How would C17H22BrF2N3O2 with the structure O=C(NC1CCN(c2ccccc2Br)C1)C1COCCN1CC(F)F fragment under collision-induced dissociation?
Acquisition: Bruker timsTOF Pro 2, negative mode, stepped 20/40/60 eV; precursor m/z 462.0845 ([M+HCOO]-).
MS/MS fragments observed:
78.9197 28 Br-
81.0467 4
153.0665 9 C7H9N2O2-
191.0375 5
191.0415 6
238.0980 11
238.1046 5
315.1347 4
350.1022 6
394.1000 53
396.0719 100 C17H20BrFN3O2-
396.0825 13
416.0809 66 C17H21BrF2N3O2-
462.0790 11
